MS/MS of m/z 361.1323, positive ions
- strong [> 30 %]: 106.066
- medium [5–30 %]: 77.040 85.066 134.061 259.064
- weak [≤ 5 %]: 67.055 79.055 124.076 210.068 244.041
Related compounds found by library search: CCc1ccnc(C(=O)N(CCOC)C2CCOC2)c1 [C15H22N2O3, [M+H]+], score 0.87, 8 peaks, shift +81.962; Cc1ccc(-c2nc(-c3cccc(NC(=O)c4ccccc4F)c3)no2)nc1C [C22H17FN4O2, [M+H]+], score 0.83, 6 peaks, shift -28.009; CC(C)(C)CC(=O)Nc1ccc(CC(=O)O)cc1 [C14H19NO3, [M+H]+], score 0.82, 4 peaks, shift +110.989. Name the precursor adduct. [M+H]+. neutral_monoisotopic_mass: 360.1241. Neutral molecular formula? C19H21ClN2O3. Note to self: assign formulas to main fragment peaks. 259.064 C14H12ClN2O+; 134.061 C8H8NO+; 106.066 C7H8N+; 85.066 C5H9O+; 77.040 C6H5+. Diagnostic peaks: 77.040 = phenyl. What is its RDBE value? 10. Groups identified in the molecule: amide, benzene ring, pyridine, aryl chloride. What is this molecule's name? N-{5-chloro-2-[(oxolan-2-yl)methoxy]phenyl}-4-ethylpyridine-2-carboxamide. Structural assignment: c1(CC)ccnc(C(=O)Nc2cc(Cl)ccc2OCC2CCCO2)c1. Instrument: Bruker timsTOF Pro 2. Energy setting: 40 eV. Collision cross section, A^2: 181.2.
